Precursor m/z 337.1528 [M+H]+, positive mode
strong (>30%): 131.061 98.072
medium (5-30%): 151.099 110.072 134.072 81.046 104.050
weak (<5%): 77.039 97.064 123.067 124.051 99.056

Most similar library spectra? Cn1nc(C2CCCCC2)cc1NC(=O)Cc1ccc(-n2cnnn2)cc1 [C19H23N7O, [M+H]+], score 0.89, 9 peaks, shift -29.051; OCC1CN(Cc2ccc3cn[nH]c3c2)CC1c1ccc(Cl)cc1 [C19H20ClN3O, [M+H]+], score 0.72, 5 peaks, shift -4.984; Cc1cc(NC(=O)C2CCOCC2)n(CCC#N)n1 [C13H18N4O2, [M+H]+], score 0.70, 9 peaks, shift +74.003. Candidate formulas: C13H17FN8O2 (-1.0 ppm), C16H16N8O (+2.4 ppm), C17H30Cl2S (+3.0 ppm), C13H22F2N4O2S (+7.1 ppm); 51 CHNOPSFCl formulas within 10 ppm. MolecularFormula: C16H16N8O. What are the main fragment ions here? 151.099 C7H11N4+, 110.072 C5H8N3+, 98.072 C4H8N3+. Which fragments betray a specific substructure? 77.039 = phenyl. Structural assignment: Cc1cc(NC(=O)Cc2ccc(-n3cnnn3)cc2)n(CCC#N)n1. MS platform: Bruker timsTOF Pro 2. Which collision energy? 40 eV. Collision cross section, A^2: 186.2.
